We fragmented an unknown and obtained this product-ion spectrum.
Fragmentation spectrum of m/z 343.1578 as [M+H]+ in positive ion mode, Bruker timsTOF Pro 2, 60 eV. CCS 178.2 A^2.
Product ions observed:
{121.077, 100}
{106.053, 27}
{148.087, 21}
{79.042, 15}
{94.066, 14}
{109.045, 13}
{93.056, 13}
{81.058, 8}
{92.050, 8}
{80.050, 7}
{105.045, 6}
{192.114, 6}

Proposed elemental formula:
C18H19FN4O2
Predicted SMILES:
CN(C)c1ccnc(C(=O)N2CCNC(=O)C2c2ccccc2F)c1
